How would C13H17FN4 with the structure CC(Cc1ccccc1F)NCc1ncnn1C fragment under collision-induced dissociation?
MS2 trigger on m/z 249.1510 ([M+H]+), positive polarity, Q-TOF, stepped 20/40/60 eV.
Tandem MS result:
109.0454 100 C7H6F+
166.1033 35 C10H13FN+
84.0564 33 C3H6N3+
137.0766 19 C9H10F+
83.0298 7
